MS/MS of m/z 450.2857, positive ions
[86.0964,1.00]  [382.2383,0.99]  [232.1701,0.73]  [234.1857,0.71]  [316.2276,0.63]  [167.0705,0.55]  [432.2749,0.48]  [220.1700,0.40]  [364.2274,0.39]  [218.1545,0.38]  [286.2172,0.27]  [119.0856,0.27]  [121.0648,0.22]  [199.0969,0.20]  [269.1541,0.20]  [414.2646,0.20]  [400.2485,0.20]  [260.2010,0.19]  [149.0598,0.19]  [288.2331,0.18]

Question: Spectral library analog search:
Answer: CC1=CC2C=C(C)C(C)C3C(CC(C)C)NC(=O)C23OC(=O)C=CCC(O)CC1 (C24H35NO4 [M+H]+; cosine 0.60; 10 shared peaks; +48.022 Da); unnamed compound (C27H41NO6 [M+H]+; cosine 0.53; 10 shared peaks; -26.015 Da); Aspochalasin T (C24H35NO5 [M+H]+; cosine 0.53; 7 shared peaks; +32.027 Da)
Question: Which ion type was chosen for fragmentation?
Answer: [M+H]+
Question: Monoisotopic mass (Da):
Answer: 449.2777
Question: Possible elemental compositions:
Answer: C26H43NOS2 (-0.4 ppm), C18H36F5N5O2 (-1.1 ppm), C25H39NO6 (+1.5 ppm), C20H41Cl2N7 (-3.6 ppm), C23H36FN5O3 (-4.0 ppm); 28 CHNOPSFCl formulas within 5 ppm
Question: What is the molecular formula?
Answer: C25H39NO6
Question: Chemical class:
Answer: Isoindoles and derivatives / Isoindolines
Question: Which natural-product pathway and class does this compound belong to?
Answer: Alkaloids / Pseudoalkaloids
Question: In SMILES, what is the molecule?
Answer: COC(=O)C=CC(O)C(O)CCC(C)=CC1C=C(C)C(C)C2C(CC(C)C)NC(=O)C12O
Question: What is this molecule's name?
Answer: Amiaspochalasin I
Question: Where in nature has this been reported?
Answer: Aspergillus micronesiensis, Aspergillus flavipes
Question: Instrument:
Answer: Orbitrap ID-X
Question: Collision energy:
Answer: 30% (normalized)
